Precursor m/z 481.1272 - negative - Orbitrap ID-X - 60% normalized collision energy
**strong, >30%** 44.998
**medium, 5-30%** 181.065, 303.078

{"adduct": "[M+HCOO]-", "neutral_mass": "436.1289", "candidate_formulas": "C22H25ClO7 (+0.3 ppm), C21H22F6OS (-1.3 ppm), C13H24N8O5S2 (-4.8 ppm); 134 CHNOPSFCl formulas within 5 ppm", "formula": "C22H25ClO7", "fragments": "303.078 C17H16ClO3-, 181.065 C13H9O-", "smiles": "CCOc1ccc(Cc2cc(C34OCC(CO)(O3)C(O)C(O)C4O)ccc2Cl)cc1", "name": "Ertugliflozin"}
